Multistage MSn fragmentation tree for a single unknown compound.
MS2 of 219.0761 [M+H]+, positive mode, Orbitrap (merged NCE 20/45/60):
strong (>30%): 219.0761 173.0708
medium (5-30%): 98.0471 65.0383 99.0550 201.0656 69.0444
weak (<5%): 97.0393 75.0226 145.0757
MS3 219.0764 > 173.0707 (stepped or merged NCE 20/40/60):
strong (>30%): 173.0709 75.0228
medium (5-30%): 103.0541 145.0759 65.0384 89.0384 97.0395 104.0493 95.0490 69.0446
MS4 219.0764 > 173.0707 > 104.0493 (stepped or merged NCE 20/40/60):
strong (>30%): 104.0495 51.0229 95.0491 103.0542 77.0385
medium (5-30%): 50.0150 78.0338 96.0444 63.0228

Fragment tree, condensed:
C11H11N2O3+ -(CH2O2)-> C10H9N2O+
formula: C11H10N2O3
smiles: Cn1ccnc1Oc1cccc(C(=O)O)c1
name: 3-[(1-methyl-1h-imidazol-2-yl)oxy]benzoic acid
